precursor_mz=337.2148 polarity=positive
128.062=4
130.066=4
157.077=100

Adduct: [M+H]+
Formula: C19H24N6
Rdbe: 11
Groups: secondary amine, benzene ring, pyrazole
Smiles: CC(C)c1nc2n(n1)CC(NCc1ccc(-n3cccn3)cc1)CC2
Instrument: Bruker timsTOF Pro 2
Collision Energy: 40 eV
Ccs: 175.4
